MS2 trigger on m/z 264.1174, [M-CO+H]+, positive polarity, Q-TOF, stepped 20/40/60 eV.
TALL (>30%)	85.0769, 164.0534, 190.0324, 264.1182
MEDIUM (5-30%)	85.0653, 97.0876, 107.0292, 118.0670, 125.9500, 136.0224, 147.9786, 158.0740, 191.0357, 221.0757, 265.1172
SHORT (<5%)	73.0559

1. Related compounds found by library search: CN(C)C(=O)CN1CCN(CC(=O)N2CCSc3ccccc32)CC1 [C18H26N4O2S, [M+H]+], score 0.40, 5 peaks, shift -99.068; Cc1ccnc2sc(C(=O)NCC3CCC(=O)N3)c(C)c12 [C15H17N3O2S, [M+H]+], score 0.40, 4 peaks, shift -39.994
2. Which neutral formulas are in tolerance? C11H18FN3O3S (-0.9 ppm), C14H17N3O2S (+3.1 ppm), C13H22ClNO2S (-3.2 ppm), C6H16ClF2N7O2 (+9.7 ppm); 35 CHNOPSFCl formulas within 10 ppm
3. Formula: C14H17N3O2S
4. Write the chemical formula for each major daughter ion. 221.0757 C11H13N2OS+; 190.0324 C10H8NOS+; 164.0534 C9H10NS+; 158.0740 C6H12N3S+; 136.0224 C7H6NS+; 85.0769 C4H9N2+
5. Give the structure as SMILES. O=C1CN(CC(=O)N2CCSc3ccccc32)CCN1
6. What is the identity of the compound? 4-[2-(3,4-dihydro-2H-1,4-benzothiazin-4-yl)-2-oxoethyl]piperazin-2-one
